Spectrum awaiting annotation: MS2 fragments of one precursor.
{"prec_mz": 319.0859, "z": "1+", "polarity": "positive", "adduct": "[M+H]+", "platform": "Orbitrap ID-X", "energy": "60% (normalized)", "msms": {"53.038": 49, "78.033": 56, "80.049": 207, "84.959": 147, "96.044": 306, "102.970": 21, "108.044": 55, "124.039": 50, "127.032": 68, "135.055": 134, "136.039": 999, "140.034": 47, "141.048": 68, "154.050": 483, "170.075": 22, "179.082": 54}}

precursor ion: C14H15N4O3S+
formula: C14H14N4O3S
groups: amide; lactam; methoxy; pyridine; piperazine; thiazole
smiles: C1CN(c2nccs2)C(=O)CN1C(=O)c1cccnc1OC
